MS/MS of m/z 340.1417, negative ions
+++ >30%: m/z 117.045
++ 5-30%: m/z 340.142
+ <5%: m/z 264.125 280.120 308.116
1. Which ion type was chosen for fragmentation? [M-H]-
2. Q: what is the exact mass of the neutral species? 341.1488
3. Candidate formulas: C17H19N5O3 (+0.5 ppm), C15H21F2N5S (+1.2 ppm), C17H27NO2S2 (+1.9 ppm), C13H23F3N3O2P (+2.9 ppm); 22 CHNOPSFCl formulas within 5 ppm
4. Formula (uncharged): C17H19N5O3
5. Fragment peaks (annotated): 308.116 C16H14N5O2-, 280.120 C15H14N5O-, 117.045 C7H5N2-
6. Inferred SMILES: COC(=O)C(C)(Cn1cnc2ccccc21)NC(=O)Cn1cccn1
7. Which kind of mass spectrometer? Orbitrap ID-X
8. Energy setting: 20% (normalized)
